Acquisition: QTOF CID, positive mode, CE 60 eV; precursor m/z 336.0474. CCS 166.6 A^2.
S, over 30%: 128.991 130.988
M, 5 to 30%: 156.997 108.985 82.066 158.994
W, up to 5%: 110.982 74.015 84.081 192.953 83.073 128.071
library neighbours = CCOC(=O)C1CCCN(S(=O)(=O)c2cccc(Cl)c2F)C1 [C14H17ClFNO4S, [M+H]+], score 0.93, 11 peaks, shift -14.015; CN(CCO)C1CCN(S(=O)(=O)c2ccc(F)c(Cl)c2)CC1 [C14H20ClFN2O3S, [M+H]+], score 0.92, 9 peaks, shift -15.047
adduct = [M+H]+
formula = C13H15ClFNO4S
fragments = 128.991 C6H3ClF+, 82.066 C5H8N+, 74.015 C6H2+
smiles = COC(=O)C1CCN(S(=O)(=O)c2ccc(F)c(Cl)c2)CC1
